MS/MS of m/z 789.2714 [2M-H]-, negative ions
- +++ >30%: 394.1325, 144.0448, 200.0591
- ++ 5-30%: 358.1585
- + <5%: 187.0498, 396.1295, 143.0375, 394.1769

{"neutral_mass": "395.1401", "formula": "C22H22ClN3O2", "fragments": "394.1325 C22H21ClN3O2-; 144.0448 C9H6NO-", "rdbe": "13", "smiles": "O=C(NCC(c1ccccc1Cl)N1CCCC1)c1cc2ccccc2c(=O)[nH]1", "instrument": "Bruker timsTOF Pro 2", "collision_energy": "60 eV", "ccs": "265.7"}
